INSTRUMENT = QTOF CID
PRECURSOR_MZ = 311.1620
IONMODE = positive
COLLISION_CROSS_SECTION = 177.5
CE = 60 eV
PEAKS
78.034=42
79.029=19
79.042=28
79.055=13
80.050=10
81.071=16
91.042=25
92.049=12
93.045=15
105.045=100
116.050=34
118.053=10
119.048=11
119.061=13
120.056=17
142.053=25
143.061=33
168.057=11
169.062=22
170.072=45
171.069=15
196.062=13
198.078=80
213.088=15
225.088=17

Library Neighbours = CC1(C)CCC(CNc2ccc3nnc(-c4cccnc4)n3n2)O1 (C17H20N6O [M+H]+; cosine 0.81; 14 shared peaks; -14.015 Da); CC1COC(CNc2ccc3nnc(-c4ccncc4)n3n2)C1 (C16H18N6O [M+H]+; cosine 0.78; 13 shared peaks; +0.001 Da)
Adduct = [M+H]+
Candidate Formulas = C16H18N6O (+1.7 ppm), C21H20F2 (+4.6 ppm), C10H20F2N6O3 (-5.7 ppm), C15H22N2O5 (+6.0 ppm); 32 CHNOPSFCl formulas within 10 ppm
Formula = C16H18N6O
Precursor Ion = C16H19N6O+
Fragments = 225.088 C11H9N6+, 213.088 C10H9N6+, 198.078 C10H8N5+, 196.062 C10H6N5+, 81.071 C6H9+, 79.055 C6H7+, 79.042 C5H5N+, 78.034 C5H4N+
Name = N-[(4-methyloxolan-2-yl)methyl]-3-(pyridin-3-yl)-[1,2,4]triazolo[4,3-b]pyridazin-6-amine
Smiles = CC1COC(CNc2ccc3nnc(-c4cccnc4)n3n2)C1
